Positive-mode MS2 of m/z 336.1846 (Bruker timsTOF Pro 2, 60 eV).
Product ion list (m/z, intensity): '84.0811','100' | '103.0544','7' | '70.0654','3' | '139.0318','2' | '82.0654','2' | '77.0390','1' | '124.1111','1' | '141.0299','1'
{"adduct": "[M+H]+", "formula": "C18H26ClN3O", "fragments": "103.0544 C8H7+; 84.0811 C5H10N+", "groups": "tertiary amine; urea; benzene ring; pyrrolidine; aryl chloride", "name": "N-[2-(3-chlorophenyl)ethyl]-3-[(pyrrolidin-1-yl)methyl]pyrrolidine-1-carboxamide", "smiles": "O=C(NCCc1cccc(Cl)c1)N1CCC(CN2CCCC2)C1"}
